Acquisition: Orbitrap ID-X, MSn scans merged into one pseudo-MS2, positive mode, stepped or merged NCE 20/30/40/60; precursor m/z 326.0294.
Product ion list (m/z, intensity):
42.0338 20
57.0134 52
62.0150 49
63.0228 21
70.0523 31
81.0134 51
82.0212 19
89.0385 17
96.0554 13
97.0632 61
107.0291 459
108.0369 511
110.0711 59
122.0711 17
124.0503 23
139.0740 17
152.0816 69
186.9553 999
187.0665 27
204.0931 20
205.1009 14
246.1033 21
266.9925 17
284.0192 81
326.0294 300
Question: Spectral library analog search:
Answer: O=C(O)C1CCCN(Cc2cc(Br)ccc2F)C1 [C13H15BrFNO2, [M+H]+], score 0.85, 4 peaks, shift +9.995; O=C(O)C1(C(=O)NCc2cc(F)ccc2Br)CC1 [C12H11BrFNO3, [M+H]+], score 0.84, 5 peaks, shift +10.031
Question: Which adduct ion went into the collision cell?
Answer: [M+H]+
Question: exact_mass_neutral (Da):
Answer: 325.0226
Question: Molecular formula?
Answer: C13H13BrFN3O
Question: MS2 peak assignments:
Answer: 186.9553 C7H5BrF+, 108.0369 C7H5F+, 107.0291 C7H4F+
Question: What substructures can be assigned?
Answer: amide; benzene ring; pyrazole; aryl fluoride; aryl bromide
Question: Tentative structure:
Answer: CC(=O)N(Cc1cc(F)ccc1Br)c1cnn(C)c1
